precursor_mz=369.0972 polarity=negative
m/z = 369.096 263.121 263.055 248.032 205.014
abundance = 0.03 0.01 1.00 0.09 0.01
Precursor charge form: [M-H]-. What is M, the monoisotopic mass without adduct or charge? 370.1053. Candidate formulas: C13H20F6O3S (+2.0 ppm), C20H18O7 (-2.1 ppm), C11H17F3N6O3S (+2.7 ppm), C15H15N8O2P (-2.9 ppm), C13H23FN2O5S2 (+3.3 ppm); 68 CHNOPSFCl formulas within 5 ppm. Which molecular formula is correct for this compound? C20H18O7. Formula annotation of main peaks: 263.055 C13H11O6-; 248.032 C12H8O6-. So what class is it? Fatty acid esters. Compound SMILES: COC(=O)C1(Cc2ccc(O)cc2)OC(=O)C(OC)=C1c1ccc(O)cc1. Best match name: 2-O-methylbutyrolactone II. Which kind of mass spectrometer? Orbitrap ID-X. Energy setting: NCE 15.
